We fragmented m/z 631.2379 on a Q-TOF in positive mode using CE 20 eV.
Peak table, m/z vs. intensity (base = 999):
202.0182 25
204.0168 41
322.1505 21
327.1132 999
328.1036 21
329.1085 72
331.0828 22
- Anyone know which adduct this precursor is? [2M+Na]+
- Elemental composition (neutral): C16H20N2O2S
- What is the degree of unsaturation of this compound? 8
